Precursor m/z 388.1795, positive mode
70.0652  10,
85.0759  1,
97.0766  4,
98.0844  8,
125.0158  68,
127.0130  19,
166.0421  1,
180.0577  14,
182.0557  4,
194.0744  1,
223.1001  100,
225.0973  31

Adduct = [M+H]+
Candidate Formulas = C14H26ClN9S (+0.5 ppm), C21H26ClN3O2 (+2.2 ppm), C24H22FN3O (-6.4 ppm), C13H27ClFN5O5 (+9.7 ppm); 79 CHNOPSFCl formulas within 10 ppm
Formula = C21H26ClN3O2
Fragments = 223.1001 C12H16ClN2+, 180.0577 C10H11ClN+, 125.0158 C7H6Cl+, 98.0844 C5H10N2+, 70.0652 C4H8N+
Groups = amide; methoxy; tertiary amine; benzene ring; piperazine; aryl chloride
Smiles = c1cccc(NC(=O)CCN2CCN(Cc3ccc(Cl)cc3)CC2)c1OC
Instrument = Bruker timsTOF Pro 2
Collision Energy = 40 eV
Ccs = 207.8
